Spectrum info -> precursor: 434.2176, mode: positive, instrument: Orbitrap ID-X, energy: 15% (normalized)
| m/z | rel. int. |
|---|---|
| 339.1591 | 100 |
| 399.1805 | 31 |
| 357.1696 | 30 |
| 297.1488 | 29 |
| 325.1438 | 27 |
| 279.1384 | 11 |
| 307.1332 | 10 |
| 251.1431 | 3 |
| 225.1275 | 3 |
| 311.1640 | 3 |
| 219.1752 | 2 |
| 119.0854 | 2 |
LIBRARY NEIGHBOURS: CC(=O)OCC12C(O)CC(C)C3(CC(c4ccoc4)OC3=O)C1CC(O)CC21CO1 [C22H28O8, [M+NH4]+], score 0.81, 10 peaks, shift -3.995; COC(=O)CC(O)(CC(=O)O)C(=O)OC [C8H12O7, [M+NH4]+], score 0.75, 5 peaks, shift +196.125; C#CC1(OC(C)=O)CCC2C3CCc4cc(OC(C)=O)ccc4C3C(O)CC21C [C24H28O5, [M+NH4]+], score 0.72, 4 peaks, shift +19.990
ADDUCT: [M+NH4]+
CANDIDATE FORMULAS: C23H28O7 (+0.7 ppm), C17H21FN10O2 (+1.1 ppm), C11H23F3N10O4 (-4.3 ppm); 70 CHNOPSFCl formulas within 5 ppm
FORMULA: C23H28O7
FRAGMENTS: 399.1805 C23H27O6+; 357.1696 C21H25O5+; 339.1591 C21H23O4+; 325.1438 C20H21O4+; 307.1332 C20H19O3+; 297.1488 C19H21O3+; 279.1384 C19H19O2+; 251.1431 C18H19O+
SMILES: CC(=O)OC1C(O)c2cc(C(C)C)cc(O)c2C2(C)C=CC(=O)C(C)(C(=O)OC)C12
REPORTED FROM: Leonurus sibiricus, Chaiturus marrubiastrum
